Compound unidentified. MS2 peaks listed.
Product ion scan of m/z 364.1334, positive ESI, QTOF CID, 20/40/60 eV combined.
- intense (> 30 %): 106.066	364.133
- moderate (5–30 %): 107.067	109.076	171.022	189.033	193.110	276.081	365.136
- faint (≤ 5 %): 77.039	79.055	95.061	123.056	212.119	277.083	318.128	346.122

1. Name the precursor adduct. [M+H]+
2. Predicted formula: C17H21N3O4S
3. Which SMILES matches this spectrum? n12c(S(=O)(=O)Nc3ccc(CC(CC)C(=O)O)cc3)cnc1CCC2
